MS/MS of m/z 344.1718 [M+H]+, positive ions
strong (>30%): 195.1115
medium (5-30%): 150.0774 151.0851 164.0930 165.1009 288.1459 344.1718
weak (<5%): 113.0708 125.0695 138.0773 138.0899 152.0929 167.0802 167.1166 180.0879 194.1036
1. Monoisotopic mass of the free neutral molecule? 343.1644
2. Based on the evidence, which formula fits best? C17H21N5O3
3. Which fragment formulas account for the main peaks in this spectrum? 195.1115 C8H13N5O+; 165.1009 C7H11N5+; 150.0774 C6H8N5+
4. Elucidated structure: CCC(=O)c1ccc(OCc2nc(N)nc(N3CCOCC3)n2)cc1
5. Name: 1-(4-{[4-amino-6-(morpholin-4-yl)-1,3,5-triazin-2-yl]methoxy}phenyl)propan-1-one
6. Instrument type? Orbitrap ID-X
7. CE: NCE 45
